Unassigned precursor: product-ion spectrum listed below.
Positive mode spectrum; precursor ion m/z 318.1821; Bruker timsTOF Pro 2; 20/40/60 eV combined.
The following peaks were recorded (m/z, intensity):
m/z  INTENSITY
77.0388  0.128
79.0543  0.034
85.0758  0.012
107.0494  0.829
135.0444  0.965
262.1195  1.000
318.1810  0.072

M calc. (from [M+H]+): 318.1821 - 1.0073 = 317.1748 Da
Exam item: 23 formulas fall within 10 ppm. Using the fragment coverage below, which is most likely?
C10H23N9OS +0.6 ppm, 100%
C17H23N3O3 +2.8 ppm, 100%
C12H24ClN7O +5.5 ppm, 100%
C11H24N7O2P +6.0 ppm, 100%
Tied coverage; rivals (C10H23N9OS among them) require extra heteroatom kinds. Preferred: C17H23N3O3, +2.8 ppm, RDBE 8.
Main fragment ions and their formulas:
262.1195 C13H16N3O3+, loss of butene (C4H8)
135.0444 C8H7O2+, loss of C9H17N3O
107.0494 C7H7O+, loss of C10H17N3O2
79.0543 C6H7+, loss of C11H17N3O3
77.0388 C6H5+, loss of C11H19N3O3; phenyl
Everything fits tert-butyl 4-{[(5-propyl-1,3,4-oxadiazol-2-yl)amino]methyl}benzoate, C17H23N3O3, SMILES CCCc1nnc(NCc2ccc(C(=O)OC(C)(C)C)cc2)o1.
